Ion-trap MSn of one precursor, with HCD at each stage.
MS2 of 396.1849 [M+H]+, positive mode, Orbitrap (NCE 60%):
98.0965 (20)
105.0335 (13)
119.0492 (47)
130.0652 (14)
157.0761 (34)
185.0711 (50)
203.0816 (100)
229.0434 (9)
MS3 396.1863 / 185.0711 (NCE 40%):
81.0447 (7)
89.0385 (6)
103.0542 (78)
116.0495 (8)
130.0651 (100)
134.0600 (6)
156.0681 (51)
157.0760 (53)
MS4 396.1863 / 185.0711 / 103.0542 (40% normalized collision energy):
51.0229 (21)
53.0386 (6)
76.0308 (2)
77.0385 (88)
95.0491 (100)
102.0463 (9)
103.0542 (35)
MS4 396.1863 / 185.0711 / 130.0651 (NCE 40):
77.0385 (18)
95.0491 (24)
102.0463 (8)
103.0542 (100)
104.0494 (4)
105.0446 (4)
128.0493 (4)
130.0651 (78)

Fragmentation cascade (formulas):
C21H26N5OS+, minus C10H17N3S gives C11H9N2O+, minus C3H2N2O gives C8H7+
C21H26N5OS+, minus C10H17N3S gives C11H9N2O+, minus C2HNO gives C9H8N+
Anyone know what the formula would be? C21H25N5OS
Which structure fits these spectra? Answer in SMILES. C1C(C)CCCN1Cc1csc(NC(=O)c2cccc(Cn3ccnc3)c2)n1
